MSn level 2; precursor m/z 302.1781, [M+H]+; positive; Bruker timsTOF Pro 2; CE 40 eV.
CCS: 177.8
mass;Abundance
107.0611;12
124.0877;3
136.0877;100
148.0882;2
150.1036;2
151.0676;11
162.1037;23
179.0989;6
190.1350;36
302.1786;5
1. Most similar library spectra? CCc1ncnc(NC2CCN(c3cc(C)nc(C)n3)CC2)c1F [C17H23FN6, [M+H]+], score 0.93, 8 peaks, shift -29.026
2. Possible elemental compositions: C15H27NO3S (-1.1 ppm), C16H20FN5 (+1.8 ppm), C11H26F2N3O2P (-7.5 ppm); 15 CHNOPSFCl formulas within 10 ppm
3. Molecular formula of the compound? C16H20FN5
4. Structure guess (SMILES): C1CC(Nc2ncccc2F)CCN1c1cc(C)nc(C)n1
5. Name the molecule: N-[1-(2,6-dimethylpyrimidin-4-yl)piperidin-4-yl]-3-fluoropyridin-2-amine
